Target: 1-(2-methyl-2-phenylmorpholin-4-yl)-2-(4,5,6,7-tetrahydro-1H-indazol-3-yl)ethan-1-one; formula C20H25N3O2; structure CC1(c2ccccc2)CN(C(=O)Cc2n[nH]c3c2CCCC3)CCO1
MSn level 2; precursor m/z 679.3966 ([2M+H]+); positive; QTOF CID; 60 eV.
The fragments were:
[135.0926] 17
[143.0865] 4
[160.1127] 25
[163.0879] 19
[178.1237] 35
[181.0979] 10
[206.1293] 10
[251.1548] 4
[279.1490] 7
[322.1926] 100
[340.2024] 59
CCS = 255.3
